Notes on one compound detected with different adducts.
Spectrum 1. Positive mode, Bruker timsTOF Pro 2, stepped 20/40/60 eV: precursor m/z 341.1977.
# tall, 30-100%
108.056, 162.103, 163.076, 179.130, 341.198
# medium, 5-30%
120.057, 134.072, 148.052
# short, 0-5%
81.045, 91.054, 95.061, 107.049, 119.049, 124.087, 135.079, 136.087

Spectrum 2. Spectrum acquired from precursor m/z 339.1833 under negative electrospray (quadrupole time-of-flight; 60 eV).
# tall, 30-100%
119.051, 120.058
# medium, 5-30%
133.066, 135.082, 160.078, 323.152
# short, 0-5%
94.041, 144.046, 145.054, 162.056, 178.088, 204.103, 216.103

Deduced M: 340.1904 from 341.1977 as [M+H]+, 340.1906 from 339.1833 as [M-H]-.
Assigned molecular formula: C19H24N4O2. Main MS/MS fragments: from the [M+H]+ precursor, 179.130 C9H15N4+; 163.076 C10H11O2+; 162.103 C9H12N3+; 120.057 C6H6N3+; 108.056 C5H6N3+. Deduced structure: CC(C)c1ccc(C(=O)NC2CCN(c3cccnn3)CC2)c(O)c1.
